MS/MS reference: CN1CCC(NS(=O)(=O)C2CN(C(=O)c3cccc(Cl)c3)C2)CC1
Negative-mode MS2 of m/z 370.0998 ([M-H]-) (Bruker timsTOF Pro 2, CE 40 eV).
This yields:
mass | abundance % | annotation
63.9632 | 53 | O2S-
64.9712 | 70 | HO2S-
111.0005 | 64 | C6H4Cl-
135.9992 | 6 | 
139.1244 | 9 | 
141.1025 | 2 | 
149.1067 | 2 | 
154.0069 | 35 | C7H5ClNO-
156.0445 | 3 | 
159.0597 | 2 | C6H11N2OS-
172.0644 | 3 | 
177.0705 | 100 | C6H13N2O2S-
180.0221 | 3 | C9H7ClNO-
192.0250 | 3 | 
193.0292 | 33 | 
306.1382 | 87 | 
